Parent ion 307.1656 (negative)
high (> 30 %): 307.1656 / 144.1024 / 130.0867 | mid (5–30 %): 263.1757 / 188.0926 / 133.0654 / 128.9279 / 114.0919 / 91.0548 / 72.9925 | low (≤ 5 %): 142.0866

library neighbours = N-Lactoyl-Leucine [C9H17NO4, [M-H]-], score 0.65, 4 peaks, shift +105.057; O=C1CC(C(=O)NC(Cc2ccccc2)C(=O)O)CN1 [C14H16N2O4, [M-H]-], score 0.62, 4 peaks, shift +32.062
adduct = [M-H]-
neutral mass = 308.1736
candidate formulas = C11H25ClN6O2 (+0.4 ppm), C16H24N2O4 (-2.4 ppm), C16H27ClF2O (+3.3 ppm); 10 CHNOPSFCl formulas within 5 ppm
formula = C16H24N2O4
fragments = 144.1024 C7H14NO2-; 130.0867 C6H12NO2-; 114.0919 C6H12NO-
np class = Amino acids and Peptides / Small peptides / Dipeptides
smiles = CC(C)CC(NC(=O)C(O)C(N)Cc1ccccc1)C(=O)O
name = Bestatin
reported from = Streptomyces olivoreticuli, Streptomyces abikoensis
instrument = Orbitrap ID-X
collision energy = 30% (normalized)
